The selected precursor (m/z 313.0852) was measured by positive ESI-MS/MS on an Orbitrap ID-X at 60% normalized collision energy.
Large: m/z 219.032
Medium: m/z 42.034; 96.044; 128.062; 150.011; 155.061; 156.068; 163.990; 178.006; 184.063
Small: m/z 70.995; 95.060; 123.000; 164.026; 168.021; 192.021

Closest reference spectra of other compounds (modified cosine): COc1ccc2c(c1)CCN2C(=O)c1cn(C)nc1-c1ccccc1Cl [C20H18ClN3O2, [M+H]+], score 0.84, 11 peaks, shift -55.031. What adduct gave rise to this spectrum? [M+H]+. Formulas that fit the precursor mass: C16H13ClN4O (+0.4 ppm), C11H18F2N2O2S2 (+0.5 ppm), C8H15Cl2FN8 (-0.5 ppm); 32 CHNOPSFCl formulas within 5 ppm. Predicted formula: C16H13ClN4O. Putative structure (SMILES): Cn1cc(C(=O)Nc2ccncc2)c(-c2ccccc2Cl)n1.
